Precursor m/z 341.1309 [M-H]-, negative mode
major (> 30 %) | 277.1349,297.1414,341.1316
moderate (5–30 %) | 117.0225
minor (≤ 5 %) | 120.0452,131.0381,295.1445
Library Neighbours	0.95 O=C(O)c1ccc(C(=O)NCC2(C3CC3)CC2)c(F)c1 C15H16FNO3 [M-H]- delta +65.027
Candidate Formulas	C19H19FN2O3 (+0.6 ppm), C12H22N8S2 (-7.9 ppm), C13H26O8S (+9.8 ppm); 65 CHNOPSFCl formulas within 10 ppm
Formula	C19H19FN2O3
Fragments	297.1414 C18H18FN2O-; 277.1349 C18H17N2O-; 117.0225 C7H3NO-
Groups	carboxylic acid; amide; aniline nitrogen; benzene ring; pyrrolidine; aryl fluoride
Smiles	O=C(O)c1ccc(C(=O)NCC2CCCN2c2ccccc2)c(F)c1
Name	3-fluoro-4-({[(2S)-1-phenylpyrrolidin-2-yl]methyl}carbamoyl)benzoic acid
Instrument	Bruker timsTOF Pro 2
Collision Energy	20 eV
Ccs	194.9
